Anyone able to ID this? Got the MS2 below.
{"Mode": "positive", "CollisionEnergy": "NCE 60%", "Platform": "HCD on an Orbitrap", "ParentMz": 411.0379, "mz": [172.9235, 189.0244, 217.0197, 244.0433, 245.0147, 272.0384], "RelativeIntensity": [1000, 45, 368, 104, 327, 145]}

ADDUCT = [M+H]+
FORMULA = C17H19BrN2O3S
GROUPS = amide, furan, thiophene, aryl bromide
SMILES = CCCC1CCc2c(sc(NC(=O)c3ccc(Br)o3)c2C(N)=O)C1
